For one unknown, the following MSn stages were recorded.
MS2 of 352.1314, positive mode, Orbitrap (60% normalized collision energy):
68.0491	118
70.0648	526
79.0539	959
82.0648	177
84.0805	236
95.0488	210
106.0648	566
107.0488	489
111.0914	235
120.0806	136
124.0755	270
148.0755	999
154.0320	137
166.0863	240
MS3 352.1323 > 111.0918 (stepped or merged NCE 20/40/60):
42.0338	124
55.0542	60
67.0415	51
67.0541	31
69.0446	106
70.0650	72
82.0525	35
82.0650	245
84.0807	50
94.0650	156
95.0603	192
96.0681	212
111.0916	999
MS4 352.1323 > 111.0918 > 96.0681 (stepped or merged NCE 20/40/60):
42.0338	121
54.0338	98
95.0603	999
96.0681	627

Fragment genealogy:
C16H22N3O4S+ -(C10H11NO4S)-> C6H11N2+ -(CH3)-> C5H8N2+
1. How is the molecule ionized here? [M+H]+
2. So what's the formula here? C16H21N3O4S
3. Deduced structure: CC(=O)Nc1cc(S(=O)(=O)N2CCN(C3CC3)C(=O)C2)ccc1C
